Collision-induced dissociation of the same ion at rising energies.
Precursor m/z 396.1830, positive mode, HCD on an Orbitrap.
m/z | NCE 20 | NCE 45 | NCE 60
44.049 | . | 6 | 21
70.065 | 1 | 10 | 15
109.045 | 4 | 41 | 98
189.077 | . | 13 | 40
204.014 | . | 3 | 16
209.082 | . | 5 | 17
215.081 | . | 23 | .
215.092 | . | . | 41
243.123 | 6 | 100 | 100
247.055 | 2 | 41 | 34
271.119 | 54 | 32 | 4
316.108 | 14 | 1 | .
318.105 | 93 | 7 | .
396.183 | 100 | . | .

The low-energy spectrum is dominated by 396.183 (C21H23FN5O2+), the high-energy spectrum by 243.123 (C13H15N4O+).
{"adduct": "[M+H]+", "fragments": "271.119 C14H15N4O2+, 243.123 C13H15N4O+, 44.049 C2H6N+", "formula": "C21H22FN5O2", "smiles": "Cc1noc(-c2ccc(N3CCCC(C(=O)NCc4ccc(F)cc4)C3)nc2)n1"}
